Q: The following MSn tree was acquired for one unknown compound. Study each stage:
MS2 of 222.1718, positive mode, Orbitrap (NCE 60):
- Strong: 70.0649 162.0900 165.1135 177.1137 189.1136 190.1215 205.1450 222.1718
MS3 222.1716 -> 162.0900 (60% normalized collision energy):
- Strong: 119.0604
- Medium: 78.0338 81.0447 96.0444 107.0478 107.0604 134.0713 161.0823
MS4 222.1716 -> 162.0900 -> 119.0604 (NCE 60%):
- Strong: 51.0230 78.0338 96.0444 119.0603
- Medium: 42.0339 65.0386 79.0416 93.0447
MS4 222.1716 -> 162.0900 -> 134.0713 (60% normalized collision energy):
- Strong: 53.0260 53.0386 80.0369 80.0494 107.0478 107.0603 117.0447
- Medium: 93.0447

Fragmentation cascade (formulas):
C11H20N5+ -(C3H10N)-> C8H10N4+ -(CH3N2)-> C7H7N2+
C11H20N5+ -(C3H10N)-> C8H10N4+ -(CH2N)-> C7H8N3+
- How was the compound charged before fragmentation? [M+H]+
- Based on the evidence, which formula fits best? C11H19N5
- Structure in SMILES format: CC(C)c1cc(N2CCC(N)C2)nc(N)n1
